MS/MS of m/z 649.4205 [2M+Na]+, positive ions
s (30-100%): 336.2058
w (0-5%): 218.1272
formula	C19H27N3O
fragments	336.2058 C19H27N3NaO+
groups	amide; benzene ring; pyrazole
smiles	Cc1ccccc1C(C)N(CC(C)C)C(=O)Cc1ccn(C)n1
name	2-(1-methyl-1H-pyrazol-3-yl)-N-[1-(2-methylphenyl)ethyl]-N-(2-methylpropyl)acetamide
instrument	Bruker timsTOF Pro 2
collision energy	20/40/60 eV combined
ccs	255.6
